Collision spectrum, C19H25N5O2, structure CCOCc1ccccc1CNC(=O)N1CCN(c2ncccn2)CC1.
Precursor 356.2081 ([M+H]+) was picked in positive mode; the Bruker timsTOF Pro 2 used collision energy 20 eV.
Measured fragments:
105.071 Th, 5
122.072 Th, 3
146.061 Th, 17
149.083 Th, 3
163.098 Th, 6
165.114 Th, 31
191.093 Th, 49
267.159 Th, 3
310.167 Th, 100
356.209 Th, 6
CCS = 187.8
